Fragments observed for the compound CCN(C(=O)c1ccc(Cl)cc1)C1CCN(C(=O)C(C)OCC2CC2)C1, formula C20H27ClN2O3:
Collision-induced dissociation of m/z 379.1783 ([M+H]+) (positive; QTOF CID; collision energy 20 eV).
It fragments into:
Ion m/z	abundance (%)	Ion
138.995	10	C7H4ClO+
253.111	14	C13H18ClN2O+
279.127	3	C15H20ClN2O+
325.132	100	C16H22ClN2O3+
379.179	46	C20H28ClN2O3+
CCS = 192.1
